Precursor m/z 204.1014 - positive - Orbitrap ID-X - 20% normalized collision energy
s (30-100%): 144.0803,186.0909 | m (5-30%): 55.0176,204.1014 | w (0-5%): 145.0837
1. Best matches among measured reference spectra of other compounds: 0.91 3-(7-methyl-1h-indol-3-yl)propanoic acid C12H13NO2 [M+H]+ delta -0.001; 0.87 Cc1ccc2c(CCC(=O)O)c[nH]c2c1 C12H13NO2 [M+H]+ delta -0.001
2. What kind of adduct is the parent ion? [M+H]+
3. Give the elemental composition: C12H13NO2
4. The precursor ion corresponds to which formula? C12H14NO2+
5. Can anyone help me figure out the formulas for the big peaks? 186.0909 C12H12NO+; 144.0803 C10H10N+; 55.0176 C3H3O+
6. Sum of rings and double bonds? 7
7. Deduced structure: Cc1cccc2[nH]cc(CCC(=O)O)c12
8. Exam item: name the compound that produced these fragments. 3-(4-methyl-1H-indol-3-yl)propanoic acid
